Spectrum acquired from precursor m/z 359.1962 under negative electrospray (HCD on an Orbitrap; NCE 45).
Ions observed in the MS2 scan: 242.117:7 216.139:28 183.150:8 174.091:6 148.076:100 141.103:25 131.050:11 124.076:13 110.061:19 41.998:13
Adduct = [M-H]-
Precursor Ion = C20H27N2O4-
Formula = C20H28N2O4
Smiles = CC(C)N(C)C(=O)C1CCN(C(=O)CCc2ccc(C(=O)O)cc2)CC1
